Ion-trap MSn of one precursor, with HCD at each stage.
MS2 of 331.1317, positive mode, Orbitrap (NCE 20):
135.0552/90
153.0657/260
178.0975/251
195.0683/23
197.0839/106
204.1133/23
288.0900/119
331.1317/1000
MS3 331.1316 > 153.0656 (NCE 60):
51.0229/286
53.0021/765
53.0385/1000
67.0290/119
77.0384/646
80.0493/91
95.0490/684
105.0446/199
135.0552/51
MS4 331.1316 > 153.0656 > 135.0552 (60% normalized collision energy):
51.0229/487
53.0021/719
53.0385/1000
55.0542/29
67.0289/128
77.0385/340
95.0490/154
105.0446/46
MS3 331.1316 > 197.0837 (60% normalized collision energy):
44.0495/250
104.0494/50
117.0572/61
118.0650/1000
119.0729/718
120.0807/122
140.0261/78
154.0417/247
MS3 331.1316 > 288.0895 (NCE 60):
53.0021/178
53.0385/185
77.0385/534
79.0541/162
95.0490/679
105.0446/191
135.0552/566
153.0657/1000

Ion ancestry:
C17H20ClN4O+ -(C7H6N2O)-> C10H14ClN2+
C17H20ClN4O+ -(C2H5N)-> C15H15ClN3O+
ADDUCT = [M+H]+
FORMULA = C17H19ClN4O
SMILES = n1[nH]c(C2CC2)cc1C(=O)N1CCN(c2ccc(Cl)cc2)CC1
NAME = 1-(4-CHLOROPHENYL)-4-(3-CYCLOPROPYL-1H-PYRAZOLE-5-CARBONYL)PIPERAZINE
